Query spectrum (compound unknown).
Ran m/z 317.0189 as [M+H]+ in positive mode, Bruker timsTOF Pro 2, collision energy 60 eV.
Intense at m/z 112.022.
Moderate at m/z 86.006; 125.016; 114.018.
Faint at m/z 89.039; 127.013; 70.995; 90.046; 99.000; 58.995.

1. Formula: C12H13ClN2O2S2
2. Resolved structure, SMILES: Cc1ccc(Cl)cc1S(=O)(=O)NC(C)c1nccs1
